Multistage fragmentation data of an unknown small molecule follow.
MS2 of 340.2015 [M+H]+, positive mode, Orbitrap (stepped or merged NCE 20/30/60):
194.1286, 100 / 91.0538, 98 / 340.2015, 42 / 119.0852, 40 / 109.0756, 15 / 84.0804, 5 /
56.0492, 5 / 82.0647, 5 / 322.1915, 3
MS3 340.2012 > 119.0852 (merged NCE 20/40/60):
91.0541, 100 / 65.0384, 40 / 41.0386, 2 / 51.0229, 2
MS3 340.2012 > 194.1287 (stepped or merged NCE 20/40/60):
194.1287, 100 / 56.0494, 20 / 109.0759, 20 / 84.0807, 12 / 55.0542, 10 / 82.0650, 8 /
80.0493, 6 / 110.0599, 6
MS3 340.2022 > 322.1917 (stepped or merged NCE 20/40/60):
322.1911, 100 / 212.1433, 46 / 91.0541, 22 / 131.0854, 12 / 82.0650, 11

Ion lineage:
C20H26N3O2+ -(C11H15N3O2)-> C9H11+
C20H26N3O2+ -(C10H10O)-> C10H16N3O+
C20H26N3O2+ -(H2O)-> C20H24N3O+
Which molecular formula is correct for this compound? C20H25N3O2. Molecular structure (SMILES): O=C(C(CC)c1ccccc1)N1CCC(c2nnc(C3CC3)o2)CC1.
